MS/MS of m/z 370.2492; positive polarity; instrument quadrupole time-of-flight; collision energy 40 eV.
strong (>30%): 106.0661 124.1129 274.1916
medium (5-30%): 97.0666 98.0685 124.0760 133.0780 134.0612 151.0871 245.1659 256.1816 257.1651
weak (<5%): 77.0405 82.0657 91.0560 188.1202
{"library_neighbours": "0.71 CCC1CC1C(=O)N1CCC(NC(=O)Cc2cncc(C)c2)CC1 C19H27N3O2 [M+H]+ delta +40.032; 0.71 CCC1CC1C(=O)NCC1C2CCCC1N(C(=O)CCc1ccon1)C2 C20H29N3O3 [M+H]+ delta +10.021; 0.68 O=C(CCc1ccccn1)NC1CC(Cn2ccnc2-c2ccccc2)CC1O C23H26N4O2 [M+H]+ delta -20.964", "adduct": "[M+H]+", "formula": "C22H31N3O2", "fragments": "274.1916 C16H24N3O+, 124.1129 C8H14N+, 106.0661 C7H8N+", "rdbe": "9", "smiles": "C1CN(C(=O)c2ncc(C)cc2C)CCC1C1(NC(=O)C2CC2(C)C)CC1"}
